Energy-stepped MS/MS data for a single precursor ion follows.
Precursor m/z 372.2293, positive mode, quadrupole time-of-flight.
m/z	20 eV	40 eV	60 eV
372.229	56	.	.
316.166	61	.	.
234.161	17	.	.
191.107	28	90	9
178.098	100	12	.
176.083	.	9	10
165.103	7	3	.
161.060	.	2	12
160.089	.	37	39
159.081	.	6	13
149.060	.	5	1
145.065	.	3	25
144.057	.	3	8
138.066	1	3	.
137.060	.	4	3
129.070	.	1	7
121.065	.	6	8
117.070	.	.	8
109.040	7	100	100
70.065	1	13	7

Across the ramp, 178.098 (C9H12N3O+) is the base peak at the low end and 109.040 (C5H5N2O+) at the high end.
- Which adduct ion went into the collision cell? [M+H]+
- Determine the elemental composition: C21H29N3O3
- Deduced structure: COc1ccc(C2CCCN2C(=O)c2cc(C)n(C(C)(C)C)n2)cc1OC
